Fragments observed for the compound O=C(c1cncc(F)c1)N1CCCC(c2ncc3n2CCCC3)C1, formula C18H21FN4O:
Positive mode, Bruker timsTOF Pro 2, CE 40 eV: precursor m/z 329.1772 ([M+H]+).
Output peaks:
# + (up to 5%)
136.0995, 147.0920, 149.1078, 260.1200
# ++ (5 to 30%)
96.0251, 124.0198, 135.0923, 161.1079, 175.1234, 176.1302
# +++ (over 30%)
189.1392, 329.1779
CCS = 178.9
